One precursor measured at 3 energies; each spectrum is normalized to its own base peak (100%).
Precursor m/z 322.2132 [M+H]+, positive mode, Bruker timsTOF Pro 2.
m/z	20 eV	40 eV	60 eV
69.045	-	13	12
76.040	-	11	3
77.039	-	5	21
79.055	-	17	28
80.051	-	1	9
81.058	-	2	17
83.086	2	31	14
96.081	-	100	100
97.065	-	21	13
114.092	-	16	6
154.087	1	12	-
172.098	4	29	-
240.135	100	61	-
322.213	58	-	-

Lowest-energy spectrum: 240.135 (C11H18N3O3+) on top. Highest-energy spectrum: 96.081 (C6H10N+) on top.
{"formula": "C17H27N3O3", "smiles": "CC1(OCC(=O)NC2CC(Cn3ccnc3)CC2O)CCCC1"}
